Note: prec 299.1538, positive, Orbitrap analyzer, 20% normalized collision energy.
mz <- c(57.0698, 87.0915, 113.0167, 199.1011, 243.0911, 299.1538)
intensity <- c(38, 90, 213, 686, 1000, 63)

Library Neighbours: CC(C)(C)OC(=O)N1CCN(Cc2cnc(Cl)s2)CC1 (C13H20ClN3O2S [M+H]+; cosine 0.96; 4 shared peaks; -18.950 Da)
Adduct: [M+H]+
Formula: C13H22N4O2S
Neutral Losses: C4H8 (butene) to 243.0911, C5H8O2 (a Boc group, as isobutene + CO2) to 199.1011
Diagnostic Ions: 57.0698 = butyl cation
Smiles: CC(C)(C)OC(=O)N1CCN(Cc2csc(N)n2)CC1
